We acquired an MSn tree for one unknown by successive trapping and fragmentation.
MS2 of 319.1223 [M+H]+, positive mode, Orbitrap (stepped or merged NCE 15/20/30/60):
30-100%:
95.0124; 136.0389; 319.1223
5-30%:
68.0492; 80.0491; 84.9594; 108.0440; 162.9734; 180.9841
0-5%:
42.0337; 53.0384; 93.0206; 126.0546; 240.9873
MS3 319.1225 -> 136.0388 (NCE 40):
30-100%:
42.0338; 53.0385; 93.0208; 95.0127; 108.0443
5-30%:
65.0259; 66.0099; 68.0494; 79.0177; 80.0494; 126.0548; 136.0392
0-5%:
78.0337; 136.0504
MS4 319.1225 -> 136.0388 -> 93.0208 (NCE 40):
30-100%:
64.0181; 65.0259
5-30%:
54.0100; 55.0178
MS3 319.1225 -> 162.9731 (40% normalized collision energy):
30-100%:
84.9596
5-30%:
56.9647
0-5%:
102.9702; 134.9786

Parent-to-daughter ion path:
C15H19N4O2S+ -(C8H13N3S)-> C7H6NO2+ -(C2H3O)-> C5H3NO+
1. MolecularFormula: C15H18N4O2S
2. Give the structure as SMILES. COc1ccc(C(=O)N2CCN(c3nc(C)cs3)CC2)cn1
